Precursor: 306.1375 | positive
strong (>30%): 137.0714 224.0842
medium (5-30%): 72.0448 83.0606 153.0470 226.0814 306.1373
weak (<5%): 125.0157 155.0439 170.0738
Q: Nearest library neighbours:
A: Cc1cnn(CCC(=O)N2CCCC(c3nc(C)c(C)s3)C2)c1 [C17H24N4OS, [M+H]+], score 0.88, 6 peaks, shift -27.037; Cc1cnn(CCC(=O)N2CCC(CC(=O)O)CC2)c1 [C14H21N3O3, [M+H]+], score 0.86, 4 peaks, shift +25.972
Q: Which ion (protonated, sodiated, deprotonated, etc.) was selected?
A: [M+H]+
Q: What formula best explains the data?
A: C16H20ClN3O
Q: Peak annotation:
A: 224.0842 C12H15ClNO+; 137.0714 C7H9N2O+; 83.0606 C4H7N2+
Q: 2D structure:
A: Cc1cnn(CCC(=O)NC(C)Cc2cccc(Cl)c2)c1
Q: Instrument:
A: Bruker timsTOF Pro 2
Q: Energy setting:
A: 20 eV
Q: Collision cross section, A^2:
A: 167.5
